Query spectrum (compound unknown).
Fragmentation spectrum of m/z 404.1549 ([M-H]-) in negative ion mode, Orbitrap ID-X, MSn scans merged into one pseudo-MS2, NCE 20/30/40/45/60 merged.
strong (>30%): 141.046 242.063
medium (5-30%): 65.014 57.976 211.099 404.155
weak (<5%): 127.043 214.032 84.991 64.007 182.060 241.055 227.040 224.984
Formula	C22H23N5OS
Smiles	CCn1c(SCC(=O)NCCc2ccccc2)nnc1-c1c[nH]c2ccccc12
